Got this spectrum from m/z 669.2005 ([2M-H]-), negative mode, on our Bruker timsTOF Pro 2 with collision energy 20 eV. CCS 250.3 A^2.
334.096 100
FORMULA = C16H18ClN3O3
FRAGMENTS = 334.096 C16H17ClN3O3-
